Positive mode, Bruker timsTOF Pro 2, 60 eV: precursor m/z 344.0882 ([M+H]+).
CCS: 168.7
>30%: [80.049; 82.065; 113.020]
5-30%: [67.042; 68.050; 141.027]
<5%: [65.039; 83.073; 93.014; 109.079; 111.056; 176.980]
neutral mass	343.0802
formula	C14H15F2N3O3S
rdbe	8
groups	sulfonamide, benzene ring, piperidine, aryl fluoride
smiles	N1(S(=O)(=O)c2ccc(F)c(F)c2)CCC(c2nc(C)no2)CC1
